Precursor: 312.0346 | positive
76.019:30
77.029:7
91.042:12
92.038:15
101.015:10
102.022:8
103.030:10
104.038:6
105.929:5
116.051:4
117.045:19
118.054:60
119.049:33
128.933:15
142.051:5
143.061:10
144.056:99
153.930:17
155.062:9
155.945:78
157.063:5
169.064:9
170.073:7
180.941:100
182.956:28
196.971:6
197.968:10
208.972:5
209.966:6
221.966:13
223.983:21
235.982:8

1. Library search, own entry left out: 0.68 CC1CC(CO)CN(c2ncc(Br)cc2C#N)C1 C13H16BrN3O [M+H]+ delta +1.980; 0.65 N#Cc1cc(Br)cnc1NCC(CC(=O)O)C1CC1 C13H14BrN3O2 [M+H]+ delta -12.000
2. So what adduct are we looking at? [M+H]+
3. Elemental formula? C12H14BrN3O2
4. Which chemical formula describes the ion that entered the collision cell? C12H15BrN3O2+
5. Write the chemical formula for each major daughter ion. 223.983 C8H7BrN3+; 182.956 C6H4BrN2+; 180.941 C6H2BrN2+; 155.945 C5H3BrN+; 144.056 C8H6N3+
6. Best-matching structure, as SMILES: CC(O)C1CN(c2ncc(Br)cc2C#N)CCO1
7. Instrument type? Bruker timsTOF Pro 2
8. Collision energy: 60 eV
9. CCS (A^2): 158.5
